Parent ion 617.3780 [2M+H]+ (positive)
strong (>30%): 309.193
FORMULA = C15H24N4O3
RDBE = 6
INSTRUMENT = Bruker timsTOF Pro 2
COLLISION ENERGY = 20 eV
CCS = 259.4
